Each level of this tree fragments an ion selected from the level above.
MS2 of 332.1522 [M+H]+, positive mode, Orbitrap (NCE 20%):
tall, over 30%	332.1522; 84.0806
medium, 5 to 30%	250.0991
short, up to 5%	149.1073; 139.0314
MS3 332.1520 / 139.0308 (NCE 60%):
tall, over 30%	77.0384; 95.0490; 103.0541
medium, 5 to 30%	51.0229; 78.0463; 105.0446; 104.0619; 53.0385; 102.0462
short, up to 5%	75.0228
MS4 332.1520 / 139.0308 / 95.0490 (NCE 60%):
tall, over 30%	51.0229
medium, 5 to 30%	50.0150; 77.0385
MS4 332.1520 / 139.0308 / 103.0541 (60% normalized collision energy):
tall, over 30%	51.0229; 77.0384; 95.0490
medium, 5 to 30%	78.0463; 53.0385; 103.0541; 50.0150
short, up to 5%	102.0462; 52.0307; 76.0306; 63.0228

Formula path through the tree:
C18H23ClN3O+, minus C10H15N3O gives C8H8Cl+, minus ClH gives C8H7+
{"formula": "C18H22ClN3O", "smiles": "Cn1nccc1C1CCCCN1C(=O)CCc1cccc(Cl)c1"}
